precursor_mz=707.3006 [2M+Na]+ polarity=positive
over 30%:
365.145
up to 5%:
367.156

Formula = C17H21F3N2O2
Instrument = Bruker timsTOF Pro 2
Collision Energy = 20 eV
Ccs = 250.1
